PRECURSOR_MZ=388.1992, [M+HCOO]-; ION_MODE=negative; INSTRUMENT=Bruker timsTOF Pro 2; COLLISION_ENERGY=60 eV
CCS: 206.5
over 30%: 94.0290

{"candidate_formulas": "C18H25N5O2 (+0.5 ppm), C10H29N7O4S (+2.4 ppm), C13H25F4N5O (+4.3 ppm); 27 CHNOPSFCl formulas within 10 ppm", "formula": "C18H25N5O2", "fragments": "94.0290 C5H4NO-", "smiles": "n1(C)cncc1C1CN(C)CC1NC(=O)CCCOc1cccnc1", "name": "N-[(3S,4R)-1-methyl-4-(1-methyl-1H-imidazol-5-yl)pyrrolidin-3-yl]-4-(pyridin-3-yloxy)butanamide"}
